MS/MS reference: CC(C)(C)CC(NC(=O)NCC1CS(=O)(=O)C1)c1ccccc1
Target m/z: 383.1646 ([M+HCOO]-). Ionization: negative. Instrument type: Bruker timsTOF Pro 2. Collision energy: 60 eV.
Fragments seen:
**big peaks (30-100%)** 96.081, 63.962, 78.985, 86.005, 80.049, 86.990, 96.043
**mid-size peaks (5-30%)** 77.040
